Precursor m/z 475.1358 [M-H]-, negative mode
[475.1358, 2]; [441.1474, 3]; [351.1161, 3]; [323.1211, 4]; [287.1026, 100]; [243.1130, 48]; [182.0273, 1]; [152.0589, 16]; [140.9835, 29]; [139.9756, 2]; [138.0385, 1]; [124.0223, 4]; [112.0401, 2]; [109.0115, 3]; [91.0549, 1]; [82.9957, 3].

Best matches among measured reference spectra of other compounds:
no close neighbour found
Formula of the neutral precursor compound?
C23H28N2O5S2
Proposed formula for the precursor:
C23H27N2O5S2-
Any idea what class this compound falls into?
Amino acids, peptides, and analogues
Inferred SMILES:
CCOC(=O)C(CCc1ccccc1)NC1CSC(c2cccs2)CN(CC(=O)O)C1=O
What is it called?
Temocapril
Which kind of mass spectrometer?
Orbitrap ID-X
Collision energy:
stepped or merged NCE 15/20/60
